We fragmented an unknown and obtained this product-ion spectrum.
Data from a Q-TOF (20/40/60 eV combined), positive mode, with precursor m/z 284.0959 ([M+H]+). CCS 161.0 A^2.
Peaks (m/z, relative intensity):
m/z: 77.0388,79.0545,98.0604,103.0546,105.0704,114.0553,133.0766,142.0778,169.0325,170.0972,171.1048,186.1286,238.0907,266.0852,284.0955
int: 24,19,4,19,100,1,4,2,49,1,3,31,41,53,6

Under [M+H]+, neutral M equals 284.0959 - 1.0073 = 283.0886 Da.
26 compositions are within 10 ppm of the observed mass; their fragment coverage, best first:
C13H17NO4S +2.8 ppm, 99%
C12H15FN3O2P +0.1 ppm, 91%
C11H11F2N5O2 +1.9 ppm, 91%
C14H10FN5O +6.0 ppm, 78%
C7H18N5O3PS +6.5 ppm, 78%
Best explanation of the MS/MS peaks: C13H17NO4S (+2.8 ppm, RDBE 6).
Main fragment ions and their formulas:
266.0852 C13H16NO3S+, loss of water (H2O)
238.0907 C12H16NO2S+, loss of formic acid (or H2O + CO) (CH2O2)
169.0325 C8H9O2S+, loss of C5H9NO2
105.0704 C8H9+, loss of C5H9NO4S
77.0388 C6H5+, loss of C7H13NO4S; phenyl
Answer: 1-(3,4-dimethylbenzenesulfonyl)pyrrolidine-3-carboxylic acid; C13H17NO4S; Cc1ccc(S(=O)(=O)N2CCC(C(=O)O)C2)cc1C
